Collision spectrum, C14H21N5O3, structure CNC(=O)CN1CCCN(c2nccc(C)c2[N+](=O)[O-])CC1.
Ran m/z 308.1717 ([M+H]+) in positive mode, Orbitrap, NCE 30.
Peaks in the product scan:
      m/z      Int.
-------------------
  58.0651        24
 109.0761         7
 127.0866        10
 129.1022        47
 148.0869        22
 148.0996        11
 176.0821        13
 177.0898        10
 180.0769        49
 190.1341         7
 194.0925       100
 203.1294        16
 204.1498         7
 206.0927        29
 249.1348        68
 308.1723        22
